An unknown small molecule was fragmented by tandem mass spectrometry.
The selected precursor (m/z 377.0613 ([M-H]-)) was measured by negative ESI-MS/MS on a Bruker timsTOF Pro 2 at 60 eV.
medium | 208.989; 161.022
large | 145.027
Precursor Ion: C15H16F3N2O2S2-
Fragments: 208.989 C7H4F3O2S-; 145.027 C7H4F3-
Formula: C15H17F3N2O2S2
Groups: tertiary amine, sulfonamide, benzene ring, thiophene, trifluoromethyl
Smiles: CN(C)C(CNS(=O)(=O)c1ccc(C(F)(F)F)cc1)c1cccs1
